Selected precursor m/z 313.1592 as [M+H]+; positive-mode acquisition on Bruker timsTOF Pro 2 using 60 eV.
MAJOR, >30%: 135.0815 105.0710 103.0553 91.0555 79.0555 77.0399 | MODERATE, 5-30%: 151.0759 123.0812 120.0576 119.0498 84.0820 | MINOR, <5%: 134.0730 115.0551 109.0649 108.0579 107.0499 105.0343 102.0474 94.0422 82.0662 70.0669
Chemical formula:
C15H24N2O3S
Q: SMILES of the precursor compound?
CNC1CCCN(S(=O)(=O)c2c(C)cc(OC)cc2C)C1
